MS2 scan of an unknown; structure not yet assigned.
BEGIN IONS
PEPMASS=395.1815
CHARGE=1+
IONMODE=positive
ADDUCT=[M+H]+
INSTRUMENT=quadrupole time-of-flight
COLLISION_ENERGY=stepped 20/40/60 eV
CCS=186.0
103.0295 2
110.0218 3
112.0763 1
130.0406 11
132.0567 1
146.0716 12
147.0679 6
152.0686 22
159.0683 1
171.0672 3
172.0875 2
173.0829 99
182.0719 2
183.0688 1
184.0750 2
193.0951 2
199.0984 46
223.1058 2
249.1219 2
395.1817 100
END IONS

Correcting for [M+H]+, the parent compound comes out at 395.1815 - 1.0073 = 394.1742 Da.
Formula: C18H21F3N6O, +3.4 ppm, RDBE 10 (one of 110 candidates at 10 ppm).
Sub-formulas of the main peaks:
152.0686 C6H9F3N+, loss of C12H13N5O
110.0218 C3H3F3N+, loss of C15H19N5O
Rough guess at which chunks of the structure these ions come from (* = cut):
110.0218 *CN(*)CC(F)(F)F
Note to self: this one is O=C1C(N2CCN(c3ccc4nccnc4n3)CC2)CCCN1CC(F)(F)F, C18H21F3N6O.
